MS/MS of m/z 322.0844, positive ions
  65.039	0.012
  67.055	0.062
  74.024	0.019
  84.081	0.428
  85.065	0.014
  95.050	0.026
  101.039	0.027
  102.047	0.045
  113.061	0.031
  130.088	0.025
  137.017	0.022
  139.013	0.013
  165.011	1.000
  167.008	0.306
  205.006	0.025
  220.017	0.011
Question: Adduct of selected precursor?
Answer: [M+H]+
Question: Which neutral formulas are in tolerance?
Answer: C16H16ClNO4 (+1.1 ppm), C9H21ClFN3O2S2 (+7.3 ppm), C6H15Cl2F2N9 (-7.6 ppm), C14H15ClF3NO2 (+8.7 ppm); 74 CHNOPSFCl formulas within 10 ppm
Question: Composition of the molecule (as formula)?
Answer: C16H16ClNO4
Question: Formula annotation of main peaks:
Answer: 165.011 C9H6ClO+, 113.061 C6H9O2+, 102.047 C8H6+, 84.081 C5H10N+, 67.055 C5H7+
Question: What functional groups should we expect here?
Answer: carboxylic acid, amide, benzene ring, furan, aryl chloride
Question: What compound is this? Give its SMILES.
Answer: O=C(Cc1coc2cc(Cl)ccc12)NC(CC1CC1)C(=O)O
Question: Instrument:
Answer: Bruker timsTOF Pro 2
Question: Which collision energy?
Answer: 40 eV
Question: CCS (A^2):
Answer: 174.8
